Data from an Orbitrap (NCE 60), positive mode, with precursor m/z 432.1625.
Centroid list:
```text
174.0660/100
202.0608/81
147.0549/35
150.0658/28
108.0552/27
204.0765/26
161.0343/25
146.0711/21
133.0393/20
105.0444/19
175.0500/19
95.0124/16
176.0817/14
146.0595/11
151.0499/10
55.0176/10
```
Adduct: [M+H]+
Neutral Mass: 431.1569
Formula: C21H20F3N5O2
Groups: amide; aniline nitrogen; benzene ring; pyridine; piperazine; pyrazole; trifluoromethyl
Smiles: Cn1cc(-n2cc(C(=O)N3CCN(c4cccc(C(F)(F)F)c4)CC3)ccc2=O)cn1
